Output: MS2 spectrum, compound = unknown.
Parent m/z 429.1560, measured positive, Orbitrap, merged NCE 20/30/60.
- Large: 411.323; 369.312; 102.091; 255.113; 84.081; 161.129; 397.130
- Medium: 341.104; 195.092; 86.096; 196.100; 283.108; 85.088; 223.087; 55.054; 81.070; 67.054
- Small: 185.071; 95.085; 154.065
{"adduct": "[M+H-2H2O]+", "formula": "C24H24N4O6", "class": "Organic acids and derivatives > Carboxylic acids and derivatives > Amino acids, peptides, and analogues", "smiles": "N12C(=O)C(C)(C)N(O)C1C(O)(CC(C(=O)OC)n1cnc3ccccc3c1=O)c1ccccc12", "name": "Tryptoquivaline R"}
